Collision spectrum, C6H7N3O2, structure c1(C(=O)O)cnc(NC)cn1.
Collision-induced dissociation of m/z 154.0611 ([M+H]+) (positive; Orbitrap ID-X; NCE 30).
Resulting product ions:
# mz;Height
54.0337;173
81.0446;1000
126.0661;626
136.0506;135
154.0611;260
